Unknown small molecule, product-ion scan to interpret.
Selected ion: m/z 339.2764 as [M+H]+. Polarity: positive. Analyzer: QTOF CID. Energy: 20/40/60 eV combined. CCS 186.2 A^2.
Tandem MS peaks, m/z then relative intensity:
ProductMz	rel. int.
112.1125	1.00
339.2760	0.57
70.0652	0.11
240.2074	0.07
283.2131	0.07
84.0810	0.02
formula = C18H34N4O2
groups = amide; tertiary amine; urea; piperidine; pyrrolidine
smiles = N(C(=O)C1CCCN1CCC)C1CCN(C(=O)NC(C)(C)C)CC1
